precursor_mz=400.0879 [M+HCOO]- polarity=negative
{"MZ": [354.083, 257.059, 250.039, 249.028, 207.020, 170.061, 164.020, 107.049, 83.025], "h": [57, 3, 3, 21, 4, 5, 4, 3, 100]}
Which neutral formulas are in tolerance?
C16H16ClF2N3O2 (-0.6 ppm), C12H17F3N3O4P (-3.3 ppm), C10H20F3NO7S (-4.4 ppm), C14H15F2N5O2S (-4.9 ppm); 103 CHNOPSFCl formulas within 10 ppm
State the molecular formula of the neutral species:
C16H16ClF2N3O2
Which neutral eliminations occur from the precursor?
CH2O2 (formic acid from the adduct) to 354.083
Substructure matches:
amide; benzene ring; aryl chloride
SMILES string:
Cc1nc(C(NC(=O)C2CCC(F)(F)C2)c2ccc(Cl)cc2)no1
Which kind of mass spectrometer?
Bruker timsTOF Pro 2
Which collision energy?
stepped 20/40/60 eV
CCS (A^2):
261.3
